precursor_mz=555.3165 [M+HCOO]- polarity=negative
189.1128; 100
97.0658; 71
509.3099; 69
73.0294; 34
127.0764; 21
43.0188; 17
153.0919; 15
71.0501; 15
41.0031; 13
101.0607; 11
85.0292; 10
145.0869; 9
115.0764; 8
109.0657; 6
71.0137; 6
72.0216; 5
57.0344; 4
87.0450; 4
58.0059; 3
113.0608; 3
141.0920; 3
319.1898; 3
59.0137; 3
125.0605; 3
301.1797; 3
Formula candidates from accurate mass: C25H52ClN2O2PS (+1.4 ppm), C28H46O8 (-1.9 ppm), C24H51ClN4OS2 (-1.9 ppm), C24H43ClN8O2 (-2.8 ppm); 57 CHNOPSFCl formulas within 5 ppm. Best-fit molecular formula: C28H46O8. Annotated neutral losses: CH2O2 (formic acid from the adduct) to 509.3099. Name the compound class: Steroids and steroid derivatives / Bile acids, alcohols and derivatives. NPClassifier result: Terpenoids > Steroids. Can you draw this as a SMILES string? CC(CC(O)C(C)(O)C1CCC2(O)C3=CC(=O)C4CC(O)C(O)CC4(C)C3CCC12C)C(C)(O)CO. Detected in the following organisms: Chenopodium quinoa. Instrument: Orbitrap ID-X, MSn scans merged into one pseudo-MS2. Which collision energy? NCE 20/30/40/60 merged.
